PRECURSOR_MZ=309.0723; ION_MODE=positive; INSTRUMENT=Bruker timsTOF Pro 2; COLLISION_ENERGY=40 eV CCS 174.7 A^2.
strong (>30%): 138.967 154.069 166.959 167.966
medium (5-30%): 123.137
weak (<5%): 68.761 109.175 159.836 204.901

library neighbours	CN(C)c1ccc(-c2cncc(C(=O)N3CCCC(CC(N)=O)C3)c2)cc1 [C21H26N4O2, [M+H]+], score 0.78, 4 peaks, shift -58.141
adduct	[M+H-CH3OH]+
formula	C15H20N2O3S2
name	1-(2,2-dimethoxyethyl)-4-{thieno[3,2-b]thiophene-2-carbonyl}piperazine
smiles	N1(C(=O)c2cc3sccc3s2)CCN(CC(OC)OC)CC1
